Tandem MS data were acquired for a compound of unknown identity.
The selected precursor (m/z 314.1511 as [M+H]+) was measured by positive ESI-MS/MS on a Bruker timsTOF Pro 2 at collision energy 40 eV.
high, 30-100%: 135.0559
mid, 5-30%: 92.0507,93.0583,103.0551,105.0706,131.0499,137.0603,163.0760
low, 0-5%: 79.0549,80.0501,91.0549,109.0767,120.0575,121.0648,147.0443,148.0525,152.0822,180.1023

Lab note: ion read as [M+H]+, so M = 314.1511 - 1.0073 = 313.1438 Da.
With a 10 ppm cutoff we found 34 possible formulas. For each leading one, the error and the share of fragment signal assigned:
C14H20FN3O4 +0.1 ppm, 100%
C10H19N9OS +1.6 ppm, 100%
C17H19N3O3 +3.8 ppm, 100%
C12H20ClN7O +6.5 ppm, 100%
C14H23N3O3S -7.0 ppm, 100%
Equal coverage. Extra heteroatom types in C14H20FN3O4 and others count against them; C17H19N3O3 stands (+3.8 ppm, RDBE 10).
So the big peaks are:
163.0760 C10H11O2+, loss of C7H9N3O
137.0603 C8H9O2+, loss of C9H11N3O
135.0559 C7H7N2O+, loss of C10H13NO2
131.0499 C9H7O+, loss of C8H13N3O2
109.0767 C6H9N2+, loss of C11H11NO3
105.0706 C8H9+, loss of C9H11N3O3
103.0551 C8H7+, loss of C9H13N3O3
93.0583 C6H7N+, loss of C11H13N2O3
92.0507 C6H6N+, loss of C11H14N2O3
Candidate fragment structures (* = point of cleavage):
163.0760 *C1COc2c(cccc2OC)C1
135.0559 *C(=O)NCc1cccnc1
131.0499 *c1cccc2c1OCC(*)C2
109.0767 *NCc1cccnc1
Pretty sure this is C1Oc2c(cccc2OC)CC1NC(=O)NCc1cccnc1 - formula checks out as C17H19N3O3.
